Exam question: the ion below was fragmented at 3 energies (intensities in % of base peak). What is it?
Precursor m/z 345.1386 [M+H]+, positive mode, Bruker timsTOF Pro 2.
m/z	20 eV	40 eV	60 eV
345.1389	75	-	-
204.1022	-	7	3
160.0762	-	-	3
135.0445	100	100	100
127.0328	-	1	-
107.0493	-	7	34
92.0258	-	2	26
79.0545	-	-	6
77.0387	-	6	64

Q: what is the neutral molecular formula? C17H20N4O2S. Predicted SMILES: COc1ccc(C(=O)N2CCN(c3nc(C4CC4)ns3)CC2)cc1.
